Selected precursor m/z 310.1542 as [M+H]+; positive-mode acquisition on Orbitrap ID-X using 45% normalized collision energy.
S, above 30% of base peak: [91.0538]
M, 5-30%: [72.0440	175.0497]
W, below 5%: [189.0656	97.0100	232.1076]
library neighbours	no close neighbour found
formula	C18H19N3O2
diagnostic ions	91.0538 = benzyl/tropylium
groups	amide, phenol, benzene ring, imidazole
smiles	Cc1nc2c(O)cc(C(=O)N(C)C)cc2n1Cc1ccccc1
